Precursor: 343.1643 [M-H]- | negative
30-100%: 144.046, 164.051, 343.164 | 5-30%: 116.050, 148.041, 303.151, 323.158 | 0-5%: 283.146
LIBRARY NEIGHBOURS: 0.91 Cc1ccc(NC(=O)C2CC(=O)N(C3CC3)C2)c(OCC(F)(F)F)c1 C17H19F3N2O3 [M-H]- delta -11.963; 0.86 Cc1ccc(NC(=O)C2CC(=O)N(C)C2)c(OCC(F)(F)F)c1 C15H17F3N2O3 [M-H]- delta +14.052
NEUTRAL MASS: 344.1712
FORMULA: C17H23F3N2O2
FRAGMENTS: 323.158 C17H21F2N2O2-, 164.051 C9H7FNO-, 148.041 C8H6NO2-, 144.046 C9H6NO-, 116.050 C8H6N-
NEUTRAL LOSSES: FH (hydrogen fluoride) to 323.158
RDBE: 6
GROUPS: amide, tertiary amine, benzene ring, piperidine, trifluoromethyl
SMILES: Cc1ccc(NC(=O)C2CCN(C)C(C)C2)c(OCC(F)(F)F)c1
NAME: (2S,4S)-1,2-dimethyl-N-[4-methyl-2-(2,2,2-trifluoroethoxy)phenyl]piperidine-4-carboxamide
INSTRUMENT: Bruker timsTOF Pro 2
COLLISION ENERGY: 20/40/60 eV combined
CCS: 182.7
